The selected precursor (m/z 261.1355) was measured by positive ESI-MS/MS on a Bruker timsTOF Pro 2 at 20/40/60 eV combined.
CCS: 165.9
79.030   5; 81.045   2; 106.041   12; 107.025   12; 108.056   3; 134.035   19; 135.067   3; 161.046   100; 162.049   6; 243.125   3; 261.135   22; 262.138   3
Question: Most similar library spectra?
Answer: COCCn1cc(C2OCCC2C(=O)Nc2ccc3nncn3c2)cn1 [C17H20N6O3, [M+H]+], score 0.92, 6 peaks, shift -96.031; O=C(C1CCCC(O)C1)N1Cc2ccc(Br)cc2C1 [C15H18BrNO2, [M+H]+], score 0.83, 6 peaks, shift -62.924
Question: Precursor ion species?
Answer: [M+H]+
Question: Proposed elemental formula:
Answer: C13H16N4O2
Question: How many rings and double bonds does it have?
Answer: 8
Question: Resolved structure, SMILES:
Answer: CC(O)(C(=O)Nc1ccc2nncn2c1)C1CCC1
